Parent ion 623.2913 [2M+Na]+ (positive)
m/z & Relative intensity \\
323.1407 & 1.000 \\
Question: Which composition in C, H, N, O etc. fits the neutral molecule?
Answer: C14H24N2O3S
Question: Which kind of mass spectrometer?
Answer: Bruker timsTOF Pro 2
Question: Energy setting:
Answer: 40 eV
Question: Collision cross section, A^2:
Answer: 241.2
